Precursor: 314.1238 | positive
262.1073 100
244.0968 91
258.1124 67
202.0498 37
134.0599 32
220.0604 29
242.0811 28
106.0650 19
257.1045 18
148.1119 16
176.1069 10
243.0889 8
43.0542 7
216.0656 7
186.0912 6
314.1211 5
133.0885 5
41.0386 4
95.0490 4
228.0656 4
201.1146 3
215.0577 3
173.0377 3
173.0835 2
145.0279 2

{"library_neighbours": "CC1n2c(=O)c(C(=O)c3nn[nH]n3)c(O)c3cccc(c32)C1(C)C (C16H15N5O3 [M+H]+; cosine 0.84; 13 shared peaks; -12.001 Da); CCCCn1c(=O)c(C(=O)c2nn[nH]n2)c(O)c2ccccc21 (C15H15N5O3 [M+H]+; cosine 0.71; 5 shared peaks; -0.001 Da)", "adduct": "[M+H]+", "formula": "C15H15N5O3", "precursor_ion": "C15H16N5O3+", "fragments": "244.0968 C14H14NO3+, 242.0811 C14H12NO3+, 202.0498 C11H8NO3+, 176.1069 C11H14NO+, 43.0542 C3H7+", "name": "4-hydroxy-6-isopropyl-1-methyl-3-(1H-tetraazol-5-ylcarbonyl)-2(1H)-quinolinone", "smiles": "CC(C)c1ccc2c(c1)c(O)c(C(=O)c1nn[nH]n1)c(=O)n2C", "instrument": "Orbitrap ID-X, MSn scans merged into one pseudo-MS2", "collision_energy": "merged NCE 20/30/40/60"}
